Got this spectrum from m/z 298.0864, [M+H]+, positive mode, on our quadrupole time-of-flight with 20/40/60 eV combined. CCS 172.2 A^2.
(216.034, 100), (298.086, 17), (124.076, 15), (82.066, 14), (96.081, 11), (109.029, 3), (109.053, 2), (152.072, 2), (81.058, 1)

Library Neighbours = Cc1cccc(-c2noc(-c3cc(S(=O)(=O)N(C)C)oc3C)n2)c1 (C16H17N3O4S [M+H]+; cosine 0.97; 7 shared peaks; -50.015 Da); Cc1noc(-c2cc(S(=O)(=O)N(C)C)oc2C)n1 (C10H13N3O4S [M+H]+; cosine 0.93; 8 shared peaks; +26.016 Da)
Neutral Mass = 297.0783
Formula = C12H15N3O4S
Rdbe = 7
Smiles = Cc1oc(S(=O)(=O)N(C)C)cc1-c1nc(C2CC2)no1
Name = 4-(3-cyclopropyl-1,2,4-oxadiazol-5-yl)-N,N,5-trimethylfuran-2-sulfonamide
